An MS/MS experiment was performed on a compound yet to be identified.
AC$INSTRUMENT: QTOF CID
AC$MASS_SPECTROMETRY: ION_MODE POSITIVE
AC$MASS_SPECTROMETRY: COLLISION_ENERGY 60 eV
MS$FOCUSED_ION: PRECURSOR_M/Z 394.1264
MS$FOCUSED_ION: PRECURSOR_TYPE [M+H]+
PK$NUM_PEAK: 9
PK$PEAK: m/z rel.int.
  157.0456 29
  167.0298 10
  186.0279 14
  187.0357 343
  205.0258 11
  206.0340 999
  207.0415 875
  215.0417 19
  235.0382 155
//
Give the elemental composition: C20H18F3NO4. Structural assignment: O=C(O)CN(C(=O)c1ccc(-c2cc(F)c(F)c(F)c2)cc1)C1CCOCC1. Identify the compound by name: 2-[N-(oxan-4-yl)-1-{3',4',5'-trifluoro-[1,1'-biphenyl]-4-yl}formamido]acetic acid.
